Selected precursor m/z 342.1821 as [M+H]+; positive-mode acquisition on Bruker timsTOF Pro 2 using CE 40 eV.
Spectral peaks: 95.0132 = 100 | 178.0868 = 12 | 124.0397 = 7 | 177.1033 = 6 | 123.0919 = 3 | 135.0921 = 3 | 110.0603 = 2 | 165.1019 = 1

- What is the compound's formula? C19H23N3O3
- What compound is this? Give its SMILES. CC(=O)Nc1cc(NC2CCN(C(=O)c3ccoc3)CC2)ccc1C
